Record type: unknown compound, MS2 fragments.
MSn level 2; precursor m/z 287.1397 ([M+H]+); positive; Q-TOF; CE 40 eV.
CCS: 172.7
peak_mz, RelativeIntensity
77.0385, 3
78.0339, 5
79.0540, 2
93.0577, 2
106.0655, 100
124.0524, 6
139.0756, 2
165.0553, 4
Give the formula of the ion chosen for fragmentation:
C16H19N2O3+
Name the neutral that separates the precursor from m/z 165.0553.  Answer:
C7H10N2
Formula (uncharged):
C16H18N2O3
Name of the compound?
3,4-dimethoxy-N-[2-(pyridin-3-yl)ethyl]benzamide
Proposed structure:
COc1ccc(C(=O)NCCc2cccnc2)cc1OC
